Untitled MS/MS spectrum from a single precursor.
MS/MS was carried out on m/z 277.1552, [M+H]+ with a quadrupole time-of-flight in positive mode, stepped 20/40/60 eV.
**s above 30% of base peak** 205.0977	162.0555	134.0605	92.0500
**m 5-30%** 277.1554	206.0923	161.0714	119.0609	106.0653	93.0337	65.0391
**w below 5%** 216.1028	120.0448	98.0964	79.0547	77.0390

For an [M+H]+ ion, the uncharged species has mass 277.1552 - 1.0073 = 276.1479 Da.
10 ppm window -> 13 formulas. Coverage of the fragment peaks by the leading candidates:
C15H20N2O3 +1.9 ppm, 93%
C9H21N6O2P +5.7 ppm, 48%
C8H17FN8O2 +7.5 ppm, 77%
With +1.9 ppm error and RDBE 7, C15H20N2O3 fits the fragments better than the alternatives.
Explained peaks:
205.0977 C11H13N2O2+, loss of C4H8O
162.0555 C9H8NO2+, loss of C6H13NO
161.0714 C9H9N2O+, loss of C6H12O2
134.0605 C8H8NO+, loss of C7H13NO2
119.0609 C7H7N2+, loss of C8H14O3
106.0653 C7H8N+, loss of C8H13NO3
93.0337 C6H5O+, loss of C9H16N2O2
92.0500 C6H6N+, loss of C9H15NO3
65.0391 C5H5+, loss of C10H16N2O3
Candidate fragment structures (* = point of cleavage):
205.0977 *CCN(*)C(=O)c1cccc(NC(C)=O)c1
162.0555 *C(=O)c1cccc(NC(C)=O)c1
134.0605 *c1cccc(NC(C)=O)c1
92.0500 *Nc1cccc(*)c1
Verdict: CC(=O)Nc1cccc(C(=O)N2CCOCC2(C)C)c1 (formula C15H20N2O3).
